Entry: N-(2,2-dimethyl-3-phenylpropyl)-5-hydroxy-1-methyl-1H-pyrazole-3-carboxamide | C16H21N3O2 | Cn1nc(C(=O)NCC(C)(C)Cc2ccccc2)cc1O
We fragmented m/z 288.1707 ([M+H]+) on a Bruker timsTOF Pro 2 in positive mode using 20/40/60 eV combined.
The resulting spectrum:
m/z: 68.013, 91.055, 105.070, 125.035, 142.062, 288.171
Height: 3, 17, 5, 100, 12, 37
assignment: C3H2NO+, C7H7+, -, C5H5N2O2+, C5H8N3O2+, C16H22N3O2+
